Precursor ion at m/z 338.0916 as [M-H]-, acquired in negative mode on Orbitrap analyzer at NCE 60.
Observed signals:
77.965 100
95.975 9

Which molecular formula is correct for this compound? C12H21NO8S
Which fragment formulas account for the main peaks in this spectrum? 95.975 H2NO3S-, 77.965 NO2S-
In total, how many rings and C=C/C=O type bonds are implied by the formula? 3
Functional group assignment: sulfonamide
Report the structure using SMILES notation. CC1(C)OC2COC3(COS(N)(=O)=O)OC(C)(C)OC3C2O1
What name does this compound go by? topiramate
